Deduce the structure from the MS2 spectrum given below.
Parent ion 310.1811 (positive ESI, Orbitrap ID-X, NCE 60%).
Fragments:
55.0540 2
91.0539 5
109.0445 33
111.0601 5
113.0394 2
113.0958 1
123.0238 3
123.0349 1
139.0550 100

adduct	[M+H]+
formula	C17H24FNO3
smiles	COC(=O)C(c1ccc(F)cc1)N(C)CCC1CCOCC1
